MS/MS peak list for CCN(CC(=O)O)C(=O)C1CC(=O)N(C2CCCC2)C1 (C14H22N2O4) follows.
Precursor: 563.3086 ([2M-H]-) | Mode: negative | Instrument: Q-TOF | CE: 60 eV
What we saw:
102.0554 33 C4H8NO2-
126.0917 43 C7H12NO-
140.0713 65 C7H10NO2-
150.0920 100 C9H12NO-
178.0870 62 C10H12NO2-
180.1027 41 C10H14NO2-
237.1609 26 C13H21N2O2-
281.1508 55 C14H21N2O4-
